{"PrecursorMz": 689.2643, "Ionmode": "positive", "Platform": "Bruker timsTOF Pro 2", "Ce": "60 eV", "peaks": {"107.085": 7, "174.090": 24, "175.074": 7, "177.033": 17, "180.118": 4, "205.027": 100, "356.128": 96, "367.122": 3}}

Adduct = [2M+Na]+
Formula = C18H20FNO4
Precursor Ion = C36H40F2N2NaO8+
Fragments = 177.033 C8H7FNaO2+; 107.085 C8H11+
Smiles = O=C(O)C(NC(=O)C1CC2C=CC1CC2)c1ccc(OC)c(F)c1
